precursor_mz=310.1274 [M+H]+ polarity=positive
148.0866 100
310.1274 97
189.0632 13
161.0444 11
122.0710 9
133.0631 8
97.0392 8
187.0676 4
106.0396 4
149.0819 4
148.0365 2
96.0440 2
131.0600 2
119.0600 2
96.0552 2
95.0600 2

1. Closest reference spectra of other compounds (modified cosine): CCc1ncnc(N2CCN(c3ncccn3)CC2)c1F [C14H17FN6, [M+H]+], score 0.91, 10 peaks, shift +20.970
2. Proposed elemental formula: C14H14F3N5
3. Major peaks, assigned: 189.0632 C8H8F3N2+, 148.0866 C8H10N3+, 133.0631 C7H7N3+, 122.0710 C6H8N3+, 106.0396 C5H4N3+
4. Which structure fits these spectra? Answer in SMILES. FC(F)(F)c1cc(N2CCN(c3ncccn3)CC2)ccn1
5. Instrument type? Orbitrap ID-X
6. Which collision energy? merged NCE 20/45/60
